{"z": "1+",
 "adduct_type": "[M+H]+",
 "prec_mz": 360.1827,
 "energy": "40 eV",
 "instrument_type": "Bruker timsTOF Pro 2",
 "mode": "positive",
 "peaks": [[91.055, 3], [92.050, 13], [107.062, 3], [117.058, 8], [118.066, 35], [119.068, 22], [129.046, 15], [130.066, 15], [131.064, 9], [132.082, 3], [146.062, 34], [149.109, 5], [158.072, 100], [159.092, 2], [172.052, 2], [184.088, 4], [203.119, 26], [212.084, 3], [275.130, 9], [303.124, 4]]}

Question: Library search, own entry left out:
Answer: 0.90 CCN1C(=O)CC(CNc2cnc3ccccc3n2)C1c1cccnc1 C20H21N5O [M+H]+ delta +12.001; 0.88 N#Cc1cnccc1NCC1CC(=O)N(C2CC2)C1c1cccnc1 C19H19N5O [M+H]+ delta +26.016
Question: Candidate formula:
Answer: C21H21N5O
Question: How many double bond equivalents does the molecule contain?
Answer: 14
Question: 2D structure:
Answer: O=C1CC(CNc2cnc3ccccc3n2)C(c2cccnc2)N1C1CC1
